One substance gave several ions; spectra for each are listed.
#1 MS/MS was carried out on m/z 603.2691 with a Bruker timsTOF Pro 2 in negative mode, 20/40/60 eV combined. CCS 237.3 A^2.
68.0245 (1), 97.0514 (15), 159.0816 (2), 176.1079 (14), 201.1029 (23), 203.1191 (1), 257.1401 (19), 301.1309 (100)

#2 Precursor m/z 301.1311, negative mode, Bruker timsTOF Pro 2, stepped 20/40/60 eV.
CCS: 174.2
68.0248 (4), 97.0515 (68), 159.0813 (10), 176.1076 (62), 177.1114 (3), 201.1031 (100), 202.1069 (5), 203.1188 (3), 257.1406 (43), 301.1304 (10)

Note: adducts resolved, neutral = 302.1382 from 603.2691 as [2M-H]-; 302.1384 from 301.1311 as [M-H]-.
Q: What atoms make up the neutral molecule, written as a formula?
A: C15H18N4O3
Q: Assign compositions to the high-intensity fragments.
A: from the [2M-H]- precursor, 301.1309 C15H17N4O3-; 176.1079 C11H14NO-; 97.0514 C3H5N4-
Q: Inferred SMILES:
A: Cc1ccc(CCC(=O)Nc2ncn(CC(=O)O)n2)c(C)c1
